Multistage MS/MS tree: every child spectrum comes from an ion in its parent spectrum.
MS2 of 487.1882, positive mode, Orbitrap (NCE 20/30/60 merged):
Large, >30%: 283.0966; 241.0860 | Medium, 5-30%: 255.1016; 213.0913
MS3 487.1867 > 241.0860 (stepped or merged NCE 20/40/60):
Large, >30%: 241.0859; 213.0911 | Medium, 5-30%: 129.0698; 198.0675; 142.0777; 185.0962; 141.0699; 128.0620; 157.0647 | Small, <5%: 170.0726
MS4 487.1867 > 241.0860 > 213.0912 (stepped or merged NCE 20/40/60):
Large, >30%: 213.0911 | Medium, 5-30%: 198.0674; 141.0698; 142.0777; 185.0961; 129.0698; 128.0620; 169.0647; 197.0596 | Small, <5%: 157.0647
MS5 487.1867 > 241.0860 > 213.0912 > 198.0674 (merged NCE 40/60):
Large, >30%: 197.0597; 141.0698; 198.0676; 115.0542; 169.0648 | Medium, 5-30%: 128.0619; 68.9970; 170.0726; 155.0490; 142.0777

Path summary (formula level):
C28H27N2O6+ -(C13H14N2O3)-> C15H13O3+ -(CO)-> C14H13O2+ -(CH3)-> C13H10O2+
What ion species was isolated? [M+H]+
Neutral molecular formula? C28H26N2O6
Compound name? EiM07-28450
Resolved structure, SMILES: Cc1oc2cc3oc(=O)c(CCC(=O)NC(Cc4c[nH]c5ccccc45)C(=O)O)c(C)c3cc2c1C
